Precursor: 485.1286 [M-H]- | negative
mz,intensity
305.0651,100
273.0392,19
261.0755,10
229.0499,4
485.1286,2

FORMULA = C21H26O13
FRAGMENTS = 305.0651 C15H13O7-, 273.0392 C14H9O6-, 261.0755 C14H13O5-, 229.0499 C13H9O4-
CLASS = Organoheterocyclic compounds > Benzoxepines
GROUPS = lactone; phenol; alcohol; methoxy; benzene ring
SMILES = COC1CC(OC(O)C(O)C(O)C(O)C(O)CO)c2c(cc3cc(C)oc(=O)c3c2O)OC1=O
INSTRUMENT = Orbitrap ID-X
COLLISION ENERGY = NCE 15%
